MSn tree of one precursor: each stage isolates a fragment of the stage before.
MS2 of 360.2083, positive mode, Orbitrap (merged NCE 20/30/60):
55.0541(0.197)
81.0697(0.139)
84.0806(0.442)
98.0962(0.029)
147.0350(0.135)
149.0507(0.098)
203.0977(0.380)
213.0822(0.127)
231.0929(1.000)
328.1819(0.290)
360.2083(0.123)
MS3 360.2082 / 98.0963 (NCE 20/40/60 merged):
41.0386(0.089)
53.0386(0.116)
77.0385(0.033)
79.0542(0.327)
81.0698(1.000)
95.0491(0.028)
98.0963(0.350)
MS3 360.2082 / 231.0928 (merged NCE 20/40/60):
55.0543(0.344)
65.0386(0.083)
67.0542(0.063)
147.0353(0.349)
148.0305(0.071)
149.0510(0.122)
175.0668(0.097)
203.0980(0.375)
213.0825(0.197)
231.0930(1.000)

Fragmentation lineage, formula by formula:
C20H27FN3O2+, minus C14H15FN2O2 gives C6H12N+
C20H27FN3O2+, minus C7H15NO gives C13H12FN2O+
{"adduct": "[M+H]+", "formula": "C20H26FN3O2", "smiles": "COC1CCCC1CNC(=O)C1CCN(c2ccc(C#N)cc2F)CC1"}
